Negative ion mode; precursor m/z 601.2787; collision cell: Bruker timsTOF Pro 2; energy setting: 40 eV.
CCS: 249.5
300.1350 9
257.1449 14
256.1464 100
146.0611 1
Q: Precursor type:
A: [2M-H]-
Q: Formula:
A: C16H19N3O3
Q: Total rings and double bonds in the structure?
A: 9
Q: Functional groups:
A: carboxylic acid, amide, benzene ring, pyrazole
Q: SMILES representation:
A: CCCn1nccc1C(=O)Nc1cccc(C(C)C(=O)O)c1
